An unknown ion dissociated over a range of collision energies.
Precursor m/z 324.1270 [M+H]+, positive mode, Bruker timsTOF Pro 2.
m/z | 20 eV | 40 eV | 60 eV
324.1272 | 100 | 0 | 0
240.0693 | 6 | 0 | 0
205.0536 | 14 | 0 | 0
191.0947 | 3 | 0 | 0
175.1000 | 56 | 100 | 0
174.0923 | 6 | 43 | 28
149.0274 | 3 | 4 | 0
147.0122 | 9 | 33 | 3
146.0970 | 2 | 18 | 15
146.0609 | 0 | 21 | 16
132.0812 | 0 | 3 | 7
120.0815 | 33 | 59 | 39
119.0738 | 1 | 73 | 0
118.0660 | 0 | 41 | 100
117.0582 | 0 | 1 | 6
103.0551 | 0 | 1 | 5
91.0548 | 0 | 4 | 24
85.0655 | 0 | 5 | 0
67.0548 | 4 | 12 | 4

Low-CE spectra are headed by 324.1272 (C16H22NO4S+); high-CE spectra are headed by 118.0660 (C8H8N+).
{"formula": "C16H21NO4S", "smiles": "CC(C(=O)N1CCc2ccccc21)S(=O)(=O)CC1CCCO1"}
